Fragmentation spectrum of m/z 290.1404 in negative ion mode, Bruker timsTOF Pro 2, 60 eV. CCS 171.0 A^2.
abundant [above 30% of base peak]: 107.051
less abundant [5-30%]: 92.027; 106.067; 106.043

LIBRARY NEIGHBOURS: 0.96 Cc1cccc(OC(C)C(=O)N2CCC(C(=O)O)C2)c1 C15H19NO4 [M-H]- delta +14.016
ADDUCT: [M-H]-
NEUTRAL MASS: 291.1471
FORMULA: C16H21NO4
PRECURSOR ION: C16H20NO4-
FRAGMENTS: 107.051 C7H7O-; 106.067 C7H8N-; 106.043 C7H6O-; 92.027 C6H4O-
GROUPS: carboxylic acid; amide; benzene ring; pyrrolidine
SMILES: Cc1cccc(OC(C)C(=O)N2CCC(C)(C(=O)O)C2)c1
